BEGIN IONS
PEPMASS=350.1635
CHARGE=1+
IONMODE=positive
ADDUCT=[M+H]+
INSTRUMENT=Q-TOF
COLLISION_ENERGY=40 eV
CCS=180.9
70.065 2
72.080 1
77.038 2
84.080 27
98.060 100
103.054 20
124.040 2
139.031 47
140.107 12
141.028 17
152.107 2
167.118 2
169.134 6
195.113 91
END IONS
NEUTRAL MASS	349.1557
PRECURSOR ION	C18H25ClN3O2+
FRAGMENTS	195.113 C10H15N2O2+, 169.134 C9H17N2O+, 140.107 C8H14NO+, 139.031 C8H8Cl+, 103.054 C8H7+, 98.060 C5H8NO+, 84.080 C5H10N+
DIAGNOSTIC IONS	77.038 = phenyl
FORMULA	C18H24ClN3O2
RDBE	8
GROUPS	amide, urea, benzene ring, pyrrolidine, aryl chloride
SMILES	CC(NC(=O)N1CCC(C(=O)N2CCCC2)C1)c1ccc(Cl)cc1
NAME	N-[(1R)-1-(4-chlorophenyl)ethyl]-3-(pyrrolidine-1-carbonyl)pyrrolidine-1-carboxamide
